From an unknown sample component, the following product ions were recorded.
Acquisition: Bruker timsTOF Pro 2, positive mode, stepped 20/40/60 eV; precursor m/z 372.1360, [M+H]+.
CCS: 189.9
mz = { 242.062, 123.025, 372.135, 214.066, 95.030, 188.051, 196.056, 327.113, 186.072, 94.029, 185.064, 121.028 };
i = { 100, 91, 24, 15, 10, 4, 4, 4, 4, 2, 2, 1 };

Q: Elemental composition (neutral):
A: C19H18FN3O4
Q: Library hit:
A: 4-[3-(4-fluorobenzamido)benzoyl]morpholine-2-carboxamide
Q: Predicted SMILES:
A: NC(=O)C1CN(C(=O)c2cccc(NC(=O)c3ccc(F)cc3)c2)CCO1
